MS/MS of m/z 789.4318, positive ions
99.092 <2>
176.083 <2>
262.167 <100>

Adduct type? [2M+H]+
Which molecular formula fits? C21H26N6O2
Note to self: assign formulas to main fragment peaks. 262.167 C13H20N5O+
Structure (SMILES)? Cc1cccc(NC(=O)N2CCN(Cc3cc(-c4cnn(C)c4C)no3)CC2)c1
Give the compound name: 4-{[3-(1,5-dimethyl-1H-pyrazol-4-yl)-1,2-oxazol-5-yl]methyl}-N-(3-methylphenyl)piperazine-1-carboxamide
Which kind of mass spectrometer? Bruker timsTOF Pro 2
Which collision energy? 40 eV
CCS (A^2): 277.2
